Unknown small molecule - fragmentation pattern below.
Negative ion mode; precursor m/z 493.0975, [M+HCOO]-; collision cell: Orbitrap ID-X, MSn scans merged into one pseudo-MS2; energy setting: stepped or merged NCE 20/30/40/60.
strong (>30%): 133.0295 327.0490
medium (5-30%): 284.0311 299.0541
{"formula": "C21H20O11", "smiles": "O=c1cc(-c2ccc(O)c(O)c2)oc2c(C3OC(CO)C(O)C(O)C3O)c(O)cc(O)c12", "name": "Orientin"}
